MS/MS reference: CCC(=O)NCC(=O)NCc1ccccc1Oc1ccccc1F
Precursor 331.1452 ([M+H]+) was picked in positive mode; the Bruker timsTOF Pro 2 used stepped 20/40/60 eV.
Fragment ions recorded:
mz,intensity,formula
201.072,999,C13H10FO+
153.071,296,
152.063,190,
183.061,89,C13H8F+
173.077,73,C12H10F+
181.066,60,
199.056,33,C13H8FO+
275.119,33,C15H16FN2O2+
CCS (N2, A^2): 173.2
